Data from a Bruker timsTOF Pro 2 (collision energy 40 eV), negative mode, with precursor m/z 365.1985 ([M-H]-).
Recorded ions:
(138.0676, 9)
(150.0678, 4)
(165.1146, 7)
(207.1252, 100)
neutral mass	366.2056
candidate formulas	C21H26N4O2 (+0.5 ppm), C18H35FO2S2 (-1.3 ppm), C19H25F3N4 (+7.2 ppm); 39 CHNOPSFCl formulas within 10 ppm
formula	C21H26N4O2
smiles	CC(=O)Nc1cn[nH]c1C1CCCN(C(=O)C2CCCc3ccccc32)C1
